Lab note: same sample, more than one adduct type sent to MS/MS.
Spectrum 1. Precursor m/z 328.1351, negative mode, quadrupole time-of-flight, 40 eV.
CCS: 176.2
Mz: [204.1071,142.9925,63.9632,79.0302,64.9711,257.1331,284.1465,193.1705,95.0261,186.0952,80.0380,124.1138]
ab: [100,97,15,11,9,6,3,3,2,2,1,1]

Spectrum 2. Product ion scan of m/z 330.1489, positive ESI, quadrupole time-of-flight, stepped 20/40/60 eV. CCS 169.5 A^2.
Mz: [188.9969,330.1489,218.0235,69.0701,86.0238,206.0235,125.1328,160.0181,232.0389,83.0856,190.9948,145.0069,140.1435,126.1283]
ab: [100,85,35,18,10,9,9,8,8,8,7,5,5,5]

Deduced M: 329.1424 from 328.1351 as [M-H]-; 329.1416 from 330.1489 as [M+H]+.
{"formula": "C14H23N3O4S", "fragments": "from the [M-H]- precursor, 204.1071 C9H18NO2S-; 142.9925 C4H3N2O2S-; 79.0302 C4H3N2-; 64.9711 HO2S-; 63.9632 O2S-", "smiles": "CC1(C)CCC(C)(C)N(S(=O)(=O)c2cnn(CC(=O)O)c2)C1"}
